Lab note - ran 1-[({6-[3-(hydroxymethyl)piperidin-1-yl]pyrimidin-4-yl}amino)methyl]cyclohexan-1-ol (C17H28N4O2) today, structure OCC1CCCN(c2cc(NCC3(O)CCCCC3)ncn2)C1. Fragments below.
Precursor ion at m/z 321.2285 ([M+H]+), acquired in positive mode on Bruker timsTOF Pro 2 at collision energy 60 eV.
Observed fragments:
faint, ≤ 5 %: 110.072 [C5H8N3+],203.129 [C11H15N4+]
moderate, 5–30 %: 91.055 [C7H7+],93.071 [C7H9+],95.061,95.086 [C7H11+],123.067 [C5H7N4+],135.067 [C6H7N4+],137.083 [C6H9N4+],149.083 [C7H9N4+],163.099 [C8H11N4+],177.114 [C9H13N4+],191.129 [C10H15N4+],207.125 [C10H15N4O+]
intense, > 30 %: 209.140 [C10H17N4O+],221.141 [C11H17N4O+]
